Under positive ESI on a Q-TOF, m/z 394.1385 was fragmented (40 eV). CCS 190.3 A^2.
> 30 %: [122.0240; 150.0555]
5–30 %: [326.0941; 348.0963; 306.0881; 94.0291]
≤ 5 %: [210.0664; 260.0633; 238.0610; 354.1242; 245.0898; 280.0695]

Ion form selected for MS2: [M+H]+. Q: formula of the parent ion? C19H19F3N3O3+. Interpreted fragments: 354.1242 C19H17FN3O3+, 348.0963 C17H13F3N3O2+, 326.0941 C17H13FN3O3+, 306.0881 C17H12N3O3+, 260.0633 C13H8F2N3O+, 150.0555 C8H8NO2+, 122.0240 C6H4NO2+, 94.0291 C5H4NO+. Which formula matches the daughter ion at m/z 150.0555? C8H8NO2+. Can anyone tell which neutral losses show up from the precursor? C2H6O (ethanol) to 348.0963. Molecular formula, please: C19H18F3N3O3. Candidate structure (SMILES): CCOc1ncccc1C(=O)Nc1ccc(NC(=O)C2CC2)cc1C(F)(F)F.
